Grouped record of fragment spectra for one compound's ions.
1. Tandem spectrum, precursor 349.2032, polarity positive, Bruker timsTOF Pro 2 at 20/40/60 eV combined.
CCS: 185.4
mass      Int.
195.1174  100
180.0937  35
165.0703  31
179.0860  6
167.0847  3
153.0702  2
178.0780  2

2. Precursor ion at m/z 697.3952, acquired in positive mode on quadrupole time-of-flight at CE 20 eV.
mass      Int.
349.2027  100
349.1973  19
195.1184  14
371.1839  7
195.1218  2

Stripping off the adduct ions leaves 348.1959 from 349.2032 as [M+H]+, 348.1940 from 697.3952 as [2M+H]+.
{"formula": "C21H24N4O", "fragments": "from the [M+H]+ precursor, 195.1174 C15H15+; 180.0937 C14H12+; 179.0860 C14H11+", "smiles": "Cc1ccc(C(NC(=O)CCCn2cncn2)c2ccccc2)cc1C"}
